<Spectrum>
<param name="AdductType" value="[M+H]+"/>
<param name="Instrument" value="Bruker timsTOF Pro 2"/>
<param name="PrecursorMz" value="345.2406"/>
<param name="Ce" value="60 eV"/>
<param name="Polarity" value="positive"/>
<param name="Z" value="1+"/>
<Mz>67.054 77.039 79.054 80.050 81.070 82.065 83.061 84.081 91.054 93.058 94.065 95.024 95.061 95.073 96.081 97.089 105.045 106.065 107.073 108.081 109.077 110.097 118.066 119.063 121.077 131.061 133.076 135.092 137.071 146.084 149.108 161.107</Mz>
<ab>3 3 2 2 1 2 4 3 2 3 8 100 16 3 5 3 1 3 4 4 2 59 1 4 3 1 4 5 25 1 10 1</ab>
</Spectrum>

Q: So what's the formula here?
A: C18H28N6O
Q: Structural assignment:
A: CC(C)n1ccc(C(=O)NCC2CCCN(C)C2c2ccnn2C)n1
